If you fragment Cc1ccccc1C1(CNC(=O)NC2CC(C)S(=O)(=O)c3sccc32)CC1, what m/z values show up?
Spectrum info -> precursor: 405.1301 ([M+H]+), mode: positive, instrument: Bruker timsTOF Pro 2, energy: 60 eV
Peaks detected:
mz	rel. int.	Annotation
91.055	0.35	C7H7+
97.011	0.22	C5H5S+
103.055	0.12	C8H7+
105.071	0.38	C8H9+
115.055	0.17	C9H7+
117.071	0.33	C9H9+
130.078	0.17	C10H10+
133.089	0.08	C9H11N+
135.027	1.00	C8H7S+
136.035	0.94	C8H8S+
137.042	0.34	C8H9S+
139.976	0.27	C6H4S2+
145.102	0.17	C11H13+
156.979	0.17	C6H5OS2+
157.974	0.13	C5H4NOS2+
162.128	0.16	C11H16N+
Ion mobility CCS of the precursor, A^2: 188.1
